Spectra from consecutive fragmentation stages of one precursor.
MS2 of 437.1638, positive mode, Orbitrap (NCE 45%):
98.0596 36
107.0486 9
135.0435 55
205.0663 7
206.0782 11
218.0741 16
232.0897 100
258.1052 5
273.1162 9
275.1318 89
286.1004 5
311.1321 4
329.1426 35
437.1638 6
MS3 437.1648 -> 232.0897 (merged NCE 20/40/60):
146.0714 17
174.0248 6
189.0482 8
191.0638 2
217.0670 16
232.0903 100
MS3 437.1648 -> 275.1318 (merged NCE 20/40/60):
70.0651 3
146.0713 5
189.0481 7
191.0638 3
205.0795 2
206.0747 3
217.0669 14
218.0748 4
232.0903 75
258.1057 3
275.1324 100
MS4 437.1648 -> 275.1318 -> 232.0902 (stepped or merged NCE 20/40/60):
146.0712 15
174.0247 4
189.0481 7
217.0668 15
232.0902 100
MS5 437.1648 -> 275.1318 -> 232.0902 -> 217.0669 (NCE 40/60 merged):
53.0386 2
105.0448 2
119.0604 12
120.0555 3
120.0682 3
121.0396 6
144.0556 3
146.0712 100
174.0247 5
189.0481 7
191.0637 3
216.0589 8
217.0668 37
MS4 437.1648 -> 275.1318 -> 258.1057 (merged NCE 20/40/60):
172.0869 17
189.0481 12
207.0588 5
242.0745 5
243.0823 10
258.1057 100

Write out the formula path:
C23H25N4O3S+ -(C11H11NO3)-> C12H14N3S+
C23H25N4O3S+ -(C9H6O3)-> C14H19N4S+ -(C2H5N)-> C12H14N3S+ -(CH3)-> C11H11N3S+
C23H25N4O3S+ -(C9H6O3)-> C14H19N4S+ -(H3N)-> C14H16N3S+
adduct: [M+H]+
formula: C23H24N4O3S
smiles: CCc1csc(-c2ccc(N3CCN(C(=O)C4COc5ccccc5O4)CC3)nc2)n1
name: 1-(2,3-DIHYDRO-1,4-BENZODIOXINE-2-CARBONYL)-4-[5-(4-ETHYL-1,3-THIAZOL-2-YL)PYRIDIN-2-YL]PIPERAZINE
